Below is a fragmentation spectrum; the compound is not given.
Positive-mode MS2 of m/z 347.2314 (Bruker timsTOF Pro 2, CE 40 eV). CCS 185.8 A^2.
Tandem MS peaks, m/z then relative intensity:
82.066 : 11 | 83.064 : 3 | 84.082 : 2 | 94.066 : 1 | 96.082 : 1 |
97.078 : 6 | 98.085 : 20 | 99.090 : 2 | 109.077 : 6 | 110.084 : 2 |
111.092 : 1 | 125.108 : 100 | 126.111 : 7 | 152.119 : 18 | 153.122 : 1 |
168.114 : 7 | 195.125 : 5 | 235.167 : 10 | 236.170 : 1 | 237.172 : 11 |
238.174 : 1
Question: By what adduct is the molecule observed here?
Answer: [M+H]+
Question: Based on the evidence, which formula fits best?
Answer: C16H26N8O
Question: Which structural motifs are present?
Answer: tertiary amine; piperazine
Question: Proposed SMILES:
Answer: CC(C)c1noc(C(C)N2CCN(Cc3nnnn3C3CC3)CC2)n1
